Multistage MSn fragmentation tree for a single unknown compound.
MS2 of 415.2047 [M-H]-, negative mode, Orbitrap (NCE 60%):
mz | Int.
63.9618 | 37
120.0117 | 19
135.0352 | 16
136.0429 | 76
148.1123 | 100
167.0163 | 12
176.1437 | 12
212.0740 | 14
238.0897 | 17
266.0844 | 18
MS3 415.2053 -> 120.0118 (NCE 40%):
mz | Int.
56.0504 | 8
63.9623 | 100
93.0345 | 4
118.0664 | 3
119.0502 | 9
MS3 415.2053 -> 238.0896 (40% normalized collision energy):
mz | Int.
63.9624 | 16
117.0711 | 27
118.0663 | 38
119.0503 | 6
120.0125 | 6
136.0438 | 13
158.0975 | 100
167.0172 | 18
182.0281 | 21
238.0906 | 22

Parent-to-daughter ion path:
C23H31N2O3S- -(C20H25NO)-> C3H6NO2S-
C23H31N2O3S- -(C11H15NO)-> C12H16NO2S-
Question: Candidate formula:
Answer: C23H32N2O3S
Question: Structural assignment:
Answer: CCc1cccc(CC)c1NC(=O)CCc1ccc(S(=O)(=O)NC(C)(C)C)cc1
